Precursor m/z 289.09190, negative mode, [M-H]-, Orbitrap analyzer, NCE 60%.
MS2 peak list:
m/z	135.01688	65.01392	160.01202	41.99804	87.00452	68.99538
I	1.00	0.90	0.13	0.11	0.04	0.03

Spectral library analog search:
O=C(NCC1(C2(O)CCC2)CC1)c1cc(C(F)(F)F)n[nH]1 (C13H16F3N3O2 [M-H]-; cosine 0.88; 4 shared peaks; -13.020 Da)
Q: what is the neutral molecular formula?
C11H13F3N4O2
Fragment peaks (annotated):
160.01202 C5HF3N3-, 135.01688 C4H2F3N2-, 65.01392 C3HN2-, 41.99804 CNO-
Identify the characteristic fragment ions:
41.99804 = cyanate
Structure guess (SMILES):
FC(F)(F)c1cc(C(=O)N2CCCC(C(N)=O)C2)n[nH]1
